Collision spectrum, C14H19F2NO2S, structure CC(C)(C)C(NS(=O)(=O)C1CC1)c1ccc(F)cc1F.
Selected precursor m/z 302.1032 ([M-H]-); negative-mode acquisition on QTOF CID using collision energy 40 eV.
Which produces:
- Low abundance (<5%): 63.962, 73.009
- Less abundant (5-30%): 113.021
- Abundant (>30%): 105.002, 93.015
